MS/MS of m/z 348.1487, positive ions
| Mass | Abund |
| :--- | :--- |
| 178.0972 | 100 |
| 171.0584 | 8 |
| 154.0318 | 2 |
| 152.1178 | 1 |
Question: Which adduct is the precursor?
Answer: [M+H]+
Question: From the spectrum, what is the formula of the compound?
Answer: C16H21N5O2S
Question: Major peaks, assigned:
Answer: 178.0972 C9H12N3O+; 171.0584 C7H11N2OS+
Question: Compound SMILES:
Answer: Cc1ccc(NC(=O)NCc2nc3c(s2)COCC3)c(N(C)C)n1
Question: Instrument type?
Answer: Orbitrap ID-X
Question: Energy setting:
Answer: 20% (normalized)
